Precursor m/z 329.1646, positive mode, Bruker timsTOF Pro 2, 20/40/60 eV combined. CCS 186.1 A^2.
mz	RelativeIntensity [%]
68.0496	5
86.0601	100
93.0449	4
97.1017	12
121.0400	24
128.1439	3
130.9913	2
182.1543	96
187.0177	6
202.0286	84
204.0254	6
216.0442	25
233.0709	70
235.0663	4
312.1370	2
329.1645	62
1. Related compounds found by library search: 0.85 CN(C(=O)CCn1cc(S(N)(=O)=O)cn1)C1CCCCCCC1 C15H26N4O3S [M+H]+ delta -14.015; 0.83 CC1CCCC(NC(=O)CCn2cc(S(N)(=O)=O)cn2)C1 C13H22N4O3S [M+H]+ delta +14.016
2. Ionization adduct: [M+H]+
3. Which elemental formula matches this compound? C14H24N4O3S
4. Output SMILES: CN(C(=O)CCn1cc(S(N)(=O)=O)cn1)C1CCCCCC1
5. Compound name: N-cycloheptyl-N-methyl-3-(4-sulfamoyl-1H-pyrazol-1-yl)propanamide
